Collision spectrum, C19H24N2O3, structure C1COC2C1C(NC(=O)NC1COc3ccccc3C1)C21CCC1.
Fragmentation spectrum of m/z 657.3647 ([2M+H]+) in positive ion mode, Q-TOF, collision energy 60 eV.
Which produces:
MAJOR: 133.0656 [C9H9O+] 150.0915 [C9H12NO+]
MODERATE: 105.0696 [C8H9+] 106.0714 107.0873 [C8H11+] 136.1138 [C9H14N+]
MINOR: 84.0794 [C5H10N+] 94.0757 137.0945 193.0985 [C10H13N2O2+]
Collision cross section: 261.5
